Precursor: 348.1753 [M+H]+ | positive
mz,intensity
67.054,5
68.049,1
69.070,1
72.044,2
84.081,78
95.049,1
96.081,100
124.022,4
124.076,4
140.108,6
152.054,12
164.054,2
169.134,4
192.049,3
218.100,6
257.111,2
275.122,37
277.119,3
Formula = C18H25N3O2S
Fragments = 275.122 C15H19N2OS+; 169.134 C9H17N2O+; 152.054 C8H10NS+; 140.108 C8H14NO+; 124.022 C6H6NS+; 96.081 C6H10N+; 84.081 C5H10N+; 67.054 C5H7+
Groups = amide, secondary amine, thioether, benzene ring
Smiles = CCNC(=O)C1(NCC(=O)N2CCSc3ccccc32)CCCC1
Name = 1-{[2-(3,4-dihydro-2H-1,4-benzothiazin-4-yl)-2-oxoethyl]amino}-N-ethylcyclopentane-1-carboxamide
Instrument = Bruker timsTOF Pro 2
Collision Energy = 40 eV
Ccs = 182.2
